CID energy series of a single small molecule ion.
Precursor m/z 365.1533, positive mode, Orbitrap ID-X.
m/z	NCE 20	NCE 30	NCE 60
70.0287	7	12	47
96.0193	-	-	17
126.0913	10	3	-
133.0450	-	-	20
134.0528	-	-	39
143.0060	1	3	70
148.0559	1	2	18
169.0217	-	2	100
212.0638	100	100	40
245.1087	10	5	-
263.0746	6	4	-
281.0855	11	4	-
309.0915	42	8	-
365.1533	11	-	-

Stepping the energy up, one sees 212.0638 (C11H12ClFN+) lose its lead to 169.0217 (C9H7ClF+).
{"adduct": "[M+H]+", "formula": "C18H22ClFN4O", "smiles": "c1(F)cccc(Cl)c1CC1CCCN1C(=O)c1cn(C(C)(C)C)nn1"}
